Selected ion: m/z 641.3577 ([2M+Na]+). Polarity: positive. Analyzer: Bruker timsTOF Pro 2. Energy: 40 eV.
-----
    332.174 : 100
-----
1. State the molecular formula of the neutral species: C19H23N3O
2. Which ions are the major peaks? 332.174 C19H23N3NaO+
